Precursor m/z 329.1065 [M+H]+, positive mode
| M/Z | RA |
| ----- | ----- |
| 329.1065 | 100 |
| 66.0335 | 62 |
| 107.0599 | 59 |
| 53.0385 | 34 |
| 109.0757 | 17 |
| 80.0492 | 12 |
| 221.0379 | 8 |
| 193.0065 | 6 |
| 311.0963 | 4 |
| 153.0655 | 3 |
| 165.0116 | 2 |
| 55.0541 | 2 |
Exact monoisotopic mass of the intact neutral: 328.0994
Give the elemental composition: C16H16N4O2S
Best-matching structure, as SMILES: CCOc1ccc2nc(NC(=O)c3ncnc(C)c3C)sc2c1
What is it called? N-(6-Ethoxy-1,3-benzothiazol-2-yl)-5,6-dimethylpyrimidine-4-carboxamide
MS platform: Orbitrap ID-X, MSn scans merged into one pseudo-MS2
CE: stepped or merged NCE 20/40/45/60
